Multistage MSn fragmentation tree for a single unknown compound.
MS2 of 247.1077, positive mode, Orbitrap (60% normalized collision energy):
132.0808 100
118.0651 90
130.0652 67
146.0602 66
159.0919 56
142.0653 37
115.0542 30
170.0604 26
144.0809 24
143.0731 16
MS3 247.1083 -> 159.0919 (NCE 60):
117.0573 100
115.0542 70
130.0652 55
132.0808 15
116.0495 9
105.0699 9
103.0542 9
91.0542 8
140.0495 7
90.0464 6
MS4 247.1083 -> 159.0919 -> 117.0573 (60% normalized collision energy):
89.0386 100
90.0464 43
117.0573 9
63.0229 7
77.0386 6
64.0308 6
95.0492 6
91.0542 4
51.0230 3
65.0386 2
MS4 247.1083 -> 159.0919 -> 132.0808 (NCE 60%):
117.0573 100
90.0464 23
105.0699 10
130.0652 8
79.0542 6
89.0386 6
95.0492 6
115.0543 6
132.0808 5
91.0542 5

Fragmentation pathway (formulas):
C13H15N2O3+ -(C3H4O3)-> C10H11N2+ -(C2H4N)-> C8H7N+
C13H15N2O3+ -(C3H4O3)-> C10H11N2+ -(CHN)-> C9H10N+
Ion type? [M+H]+
Candidate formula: C13H14N2O3
Into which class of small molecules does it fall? Carboxylic acids and derivatives / Amino acids, peptides, and analogues
Q: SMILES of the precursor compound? CC(=O)NC(Cc1c[nH]c2ccccc12)C(=O)O
Title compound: N-Acetyl-L-tryptophan
